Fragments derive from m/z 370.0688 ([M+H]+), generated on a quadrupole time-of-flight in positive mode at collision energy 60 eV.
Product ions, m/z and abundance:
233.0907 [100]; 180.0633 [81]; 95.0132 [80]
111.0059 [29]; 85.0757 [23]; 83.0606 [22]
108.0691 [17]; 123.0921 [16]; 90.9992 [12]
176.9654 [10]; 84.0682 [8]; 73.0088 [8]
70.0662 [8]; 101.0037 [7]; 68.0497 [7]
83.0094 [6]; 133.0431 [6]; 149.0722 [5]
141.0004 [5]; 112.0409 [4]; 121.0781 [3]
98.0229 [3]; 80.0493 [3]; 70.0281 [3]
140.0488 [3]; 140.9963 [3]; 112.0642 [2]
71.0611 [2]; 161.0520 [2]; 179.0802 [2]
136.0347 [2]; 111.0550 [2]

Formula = C12H14F3N3O5S
Smiles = NC(=O)c1ccc(S(=O)(=O)N2CCN(C(=O)CC(F)(F)F)CC2)o1
